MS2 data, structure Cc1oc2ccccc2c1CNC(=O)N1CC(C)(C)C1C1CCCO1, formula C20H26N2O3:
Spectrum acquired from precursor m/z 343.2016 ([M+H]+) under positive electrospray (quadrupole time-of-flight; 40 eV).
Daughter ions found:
85.0654 4 C5H9O+
93.0704 6 C7H9+
97.0658 12 C6H9O+
98.0617 5 C5H8NO+
111.0448 6 C6H7O2+
115.0552 5 C9H7+
138.1288 35 C9H16N+
139.1138 42 C9H15O+
145.0655 100 C10H9O+
154.1236 6 C9H16NO+
156.1392 14 C9H18NO+
182.1188 18 C10H16NO2+
CCS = 185.5
